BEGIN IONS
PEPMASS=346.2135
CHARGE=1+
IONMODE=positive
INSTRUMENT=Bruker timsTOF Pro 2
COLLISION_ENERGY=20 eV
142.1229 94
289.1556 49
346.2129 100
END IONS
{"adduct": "[M+H]+", "formula": "C19H27N3O3", "precursor_ion": "C19H28N3O3+", "fragments": "289.1556 C16H21N2O3+; 142.1229 C8H16NO+", "rdbe": "8", "name": "N-cyclopropyl-2-{2-[3-(2-hydroxyethyl)piperidin-1-yl]acetamido}benzamide", "smiles": "O=C(CN1CCCC(CCO)C1)Nc1ccccc1C(=O)NC1CC1"}
